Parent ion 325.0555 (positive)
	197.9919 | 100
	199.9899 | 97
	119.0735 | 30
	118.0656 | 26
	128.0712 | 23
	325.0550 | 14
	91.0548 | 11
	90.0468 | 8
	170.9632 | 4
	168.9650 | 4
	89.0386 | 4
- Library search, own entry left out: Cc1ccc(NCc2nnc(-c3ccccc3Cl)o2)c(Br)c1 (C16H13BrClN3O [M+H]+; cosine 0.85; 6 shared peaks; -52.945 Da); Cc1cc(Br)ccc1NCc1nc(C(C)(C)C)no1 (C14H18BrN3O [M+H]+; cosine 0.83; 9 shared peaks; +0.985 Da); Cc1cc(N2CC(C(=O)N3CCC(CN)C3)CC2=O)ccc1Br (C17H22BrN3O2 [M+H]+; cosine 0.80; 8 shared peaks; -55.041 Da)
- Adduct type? [M+H]+
- What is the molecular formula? C14H17BrN2O2
- Single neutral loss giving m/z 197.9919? C6H9NO2
- Note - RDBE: 7
- Which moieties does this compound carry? amide, lactam, benzene ring, aryl bromide
- Write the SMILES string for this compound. c1cc(Br)c(C)cc1N1CC(C(=O)NCC)CC1=O
- Proposed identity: 1-(4-bromo-3-methylphenyl)-N-ethyl-5-oxopyrrolidine-3-carboxamide
- Instrument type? Bruker timsTOF Pro 2
- CE: 20/40/60 eV combined
- Collision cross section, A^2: 169.9
